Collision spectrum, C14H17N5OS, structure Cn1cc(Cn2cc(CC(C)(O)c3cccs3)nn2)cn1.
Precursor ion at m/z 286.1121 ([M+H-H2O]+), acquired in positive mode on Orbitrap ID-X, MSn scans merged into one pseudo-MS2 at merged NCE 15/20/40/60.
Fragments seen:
#mz	norm. int.	ion
42.034	235
54.034	140
95.060	1000	C5H7N2+
286.112	24	C14H16N5S+
